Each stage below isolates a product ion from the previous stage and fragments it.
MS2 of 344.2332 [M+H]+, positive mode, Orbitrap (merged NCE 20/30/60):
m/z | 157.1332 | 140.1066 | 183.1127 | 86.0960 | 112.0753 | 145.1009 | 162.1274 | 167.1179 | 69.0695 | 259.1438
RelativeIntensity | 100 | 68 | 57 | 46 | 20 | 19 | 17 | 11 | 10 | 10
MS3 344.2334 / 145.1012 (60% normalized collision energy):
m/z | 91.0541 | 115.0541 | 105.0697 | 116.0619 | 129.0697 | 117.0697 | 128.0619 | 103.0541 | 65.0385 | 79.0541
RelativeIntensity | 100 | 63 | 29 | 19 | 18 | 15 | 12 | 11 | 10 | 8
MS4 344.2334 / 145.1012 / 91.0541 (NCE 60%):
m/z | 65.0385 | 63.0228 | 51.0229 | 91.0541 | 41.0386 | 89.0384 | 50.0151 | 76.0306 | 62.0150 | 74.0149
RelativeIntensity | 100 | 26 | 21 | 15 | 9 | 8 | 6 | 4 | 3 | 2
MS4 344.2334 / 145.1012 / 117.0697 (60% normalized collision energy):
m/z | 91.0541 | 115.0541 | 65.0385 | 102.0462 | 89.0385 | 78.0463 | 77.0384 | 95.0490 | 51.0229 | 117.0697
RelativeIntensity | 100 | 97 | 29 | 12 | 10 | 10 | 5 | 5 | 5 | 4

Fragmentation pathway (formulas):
C20H30N3O2+, minus C9H17N3O2 gives C11H13+, minus C4H6 gives C7H7+
C20H30N3O2+, minus C9H17N3O2 gives C11H13+, minus C2H4 gives C9H9+
- Formula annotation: C20H29N3O2
- Candidate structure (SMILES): C1CCC(CNC(=O)NCCC(=O)N2CCCCC2)c2ccccc21
